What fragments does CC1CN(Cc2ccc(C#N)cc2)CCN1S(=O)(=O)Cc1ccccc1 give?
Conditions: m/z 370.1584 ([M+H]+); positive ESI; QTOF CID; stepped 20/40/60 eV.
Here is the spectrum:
65.0390:0.021 91.0549:1.000 116.0501:0.032 214.1345:0.058 306.1971:0.095 370.1588:0.060
